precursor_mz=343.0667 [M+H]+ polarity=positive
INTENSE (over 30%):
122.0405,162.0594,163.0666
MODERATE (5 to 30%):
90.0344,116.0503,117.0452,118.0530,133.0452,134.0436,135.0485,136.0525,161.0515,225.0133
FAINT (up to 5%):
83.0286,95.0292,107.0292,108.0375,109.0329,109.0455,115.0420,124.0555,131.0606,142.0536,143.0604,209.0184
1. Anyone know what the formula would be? C16H11FN4O2S
2. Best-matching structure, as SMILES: n1cc(S(=O)(=O)Nc2ccccc2C#N)cn1-c1ccccc1F
3. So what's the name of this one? N-(2-cyanophenyl)-1-(2-fluorophenyl)-1H-pyrazole-4-sulfonamide
4. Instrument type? Bruker timsTOF Pro 2
5. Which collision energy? 40 eV
6. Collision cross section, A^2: 173.0
